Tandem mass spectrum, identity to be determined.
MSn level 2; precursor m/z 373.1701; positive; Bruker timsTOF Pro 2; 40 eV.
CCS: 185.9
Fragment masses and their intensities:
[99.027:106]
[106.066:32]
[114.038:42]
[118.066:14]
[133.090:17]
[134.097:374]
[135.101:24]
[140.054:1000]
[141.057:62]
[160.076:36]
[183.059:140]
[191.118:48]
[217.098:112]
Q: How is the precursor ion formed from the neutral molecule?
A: [M+H]+
Q: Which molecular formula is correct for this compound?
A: C19H24N4O2S
Q: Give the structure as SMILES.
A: Cc1nc(C)c(C(C)NC(=O)NCC(=O)N2CCCc3ccccc32)s1
Q: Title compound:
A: 3-[1-(2,4-dimethyl-1,3-thiazol-5-yl)ethyl]-1-[2-oxo-2-(1,2,3,4-tetrahydroquinolin-1-yl)ethyl]urea
